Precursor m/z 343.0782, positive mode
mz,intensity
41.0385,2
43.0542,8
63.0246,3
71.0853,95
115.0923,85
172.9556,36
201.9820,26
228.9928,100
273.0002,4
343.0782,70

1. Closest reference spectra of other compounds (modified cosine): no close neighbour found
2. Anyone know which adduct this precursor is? [M+H-H2O]+
3. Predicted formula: C14H19BCl2N2O4
4. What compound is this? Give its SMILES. CC(C)CC(NC(=O)CNC(=O)c1cc(Cl)ccc1Cl)B(O)O
5. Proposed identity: Ixazomib
6. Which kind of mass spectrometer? Orbitrap ID-X
7. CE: NCE 20%
